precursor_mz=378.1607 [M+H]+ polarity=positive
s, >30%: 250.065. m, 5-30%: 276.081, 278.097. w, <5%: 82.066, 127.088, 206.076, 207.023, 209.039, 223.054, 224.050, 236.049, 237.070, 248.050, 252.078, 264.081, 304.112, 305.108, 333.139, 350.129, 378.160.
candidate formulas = C22H20FN3O2 (-1.4 ppm), C17H23N5O3S (+3.3 ppm), C17H23F4N3S (-3.9 ppm), C11H20FN9O5 (-9.9 ppm); 94 CHNOPSFCl formulas within 10 ppm
formula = C17H23N5O3S
fragments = 350.129 C15H20N5O3S+, 333.139 C16H21N4O2S+, 305.108 C14H17N4O2S+, 304.112 C15H18N3O2S+, 278.097 C13H16N3O2S+, 276.081 C13H14N3O2S+, 250.065 C11H12N3O2S+, 82.066 C5H8N+
groups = ester, amide, tertiary amine, piperazine, thiophene, pyrimidine
name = ethyl 4-[4-(carbamoylmethyl)piperazin-1-yl]-2,5-dimethylthieno[2,3-d]pyrimidine-6-carboxylate
smiles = c1(C(=O)OCC)sc2nc(C)nc(N3CCN(CC(N)=O)CC3)c2c1C
instrument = Bruker timsTOF Pro 2
collision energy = 40 eV
ccs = 190.7
